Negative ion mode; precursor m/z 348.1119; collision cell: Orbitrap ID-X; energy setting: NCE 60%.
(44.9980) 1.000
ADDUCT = [M+HCOO]-
NEUTRAL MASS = 303.1138
FORMULA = C16H18ClN3O
SMILES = Cn1cc(C2CC2C(=O)NCCc2ccc(Cl)cc2)cn1
